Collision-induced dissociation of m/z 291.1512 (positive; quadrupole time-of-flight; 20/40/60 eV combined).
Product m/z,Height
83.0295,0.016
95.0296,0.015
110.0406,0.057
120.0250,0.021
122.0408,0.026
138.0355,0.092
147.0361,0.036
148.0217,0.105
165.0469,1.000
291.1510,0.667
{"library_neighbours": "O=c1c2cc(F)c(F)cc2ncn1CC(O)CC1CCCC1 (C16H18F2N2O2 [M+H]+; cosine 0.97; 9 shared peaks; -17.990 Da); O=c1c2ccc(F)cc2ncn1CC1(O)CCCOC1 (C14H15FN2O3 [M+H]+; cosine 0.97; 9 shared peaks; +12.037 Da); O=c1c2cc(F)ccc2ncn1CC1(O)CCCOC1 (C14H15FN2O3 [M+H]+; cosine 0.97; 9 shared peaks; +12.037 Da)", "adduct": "[M+H]+", "candidate_formulas": "C9H19FN8S (+0.6 ppm), C14H24FO3P (-2.7 ppm), C16H19FN2O2 (+3.0 ppm), C11H20ClFN6 (+5.9 ppm); 20 CHNOPSFCl formulas within 10 ppm", "formula": "C16H19FN2O2", "precursor_ion": "C16H20FN2O2+", "smiles": "O=c1c2ccc(F)cc2ncn1CC(O)CC1CCCC1"}
